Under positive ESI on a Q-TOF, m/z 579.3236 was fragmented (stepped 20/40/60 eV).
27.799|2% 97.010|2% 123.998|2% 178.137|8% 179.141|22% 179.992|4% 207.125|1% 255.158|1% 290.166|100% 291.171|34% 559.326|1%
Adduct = [2M+H]+
Formula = C16H20FN3O
Precursor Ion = C32H41F2N6O2+
Fragments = 290.166 C16H21FN3O+
Rdbe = 8
Smiles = CC(Oc1ccc(F)cc1)c1nnc2n1CC(C)(C)CC2
Name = 3-[1-(4-fluorophenoxy)ethyl]-6,6-dimethyl-5H,6H,7H,8H-[1,2,4]triazolo[4,3-a]pyridine
